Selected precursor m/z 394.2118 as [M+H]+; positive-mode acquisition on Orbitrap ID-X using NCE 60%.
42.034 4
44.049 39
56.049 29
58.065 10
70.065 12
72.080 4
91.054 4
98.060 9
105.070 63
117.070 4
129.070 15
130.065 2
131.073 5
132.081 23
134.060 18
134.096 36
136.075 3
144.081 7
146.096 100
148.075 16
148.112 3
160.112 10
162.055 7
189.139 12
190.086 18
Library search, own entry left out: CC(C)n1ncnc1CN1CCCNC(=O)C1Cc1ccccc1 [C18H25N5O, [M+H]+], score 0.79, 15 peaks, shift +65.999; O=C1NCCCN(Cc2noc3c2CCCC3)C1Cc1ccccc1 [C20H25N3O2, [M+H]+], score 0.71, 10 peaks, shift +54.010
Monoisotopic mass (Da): 393.2052
What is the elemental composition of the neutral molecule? C23H27N3O3
List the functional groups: amide, lactam, tertiary amine, benzene ring
Which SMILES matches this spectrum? O=C1NCCCN(CCC(=O)N2CCOc3ccccc32)C1Cc1ccccc1
